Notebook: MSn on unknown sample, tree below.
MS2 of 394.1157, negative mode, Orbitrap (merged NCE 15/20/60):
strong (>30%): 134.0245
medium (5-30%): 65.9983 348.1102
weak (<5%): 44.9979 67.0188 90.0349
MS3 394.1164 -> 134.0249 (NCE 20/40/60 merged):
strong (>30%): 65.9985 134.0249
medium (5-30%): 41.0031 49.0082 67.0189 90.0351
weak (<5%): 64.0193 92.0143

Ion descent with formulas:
C19H16N5O5- -(C12H12N4O3)-> C7H4NO2-
Ion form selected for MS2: [M+HCOO]-
Empirical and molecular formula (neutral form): C18H15N5O3
Structure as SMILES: Cn1nc(-c2ccncc2)cc1CNC(=O)c1cc(-c2ccco2)on1
